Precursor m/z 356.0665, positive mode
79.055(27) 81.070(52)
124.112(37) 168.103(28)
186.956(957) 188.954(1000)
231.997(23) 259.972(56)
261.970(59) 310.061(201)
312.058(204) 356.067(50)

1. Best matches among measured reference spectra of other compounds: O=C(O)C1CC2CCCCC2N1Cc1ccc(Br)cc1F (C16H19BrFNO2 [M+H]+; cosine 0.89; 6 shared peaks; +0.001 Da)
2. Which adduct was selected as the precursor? [M+H]+
3. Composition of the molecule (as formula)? C16H19BrFNO2
4. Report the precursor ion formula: C16H20BrFNO2+
5. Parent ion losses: CH2O2 (formic acid (or H2O + CO)) to 310.061
6. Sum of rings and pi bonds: 7
7. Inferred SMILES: O=C(O)C1CC2CCCCC2N1Cc1cc(Br)ccc1F
8. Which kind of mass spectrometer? Bruker timsTOF Pro 2
9. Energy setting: 40 eV
10. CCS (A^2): 168.1
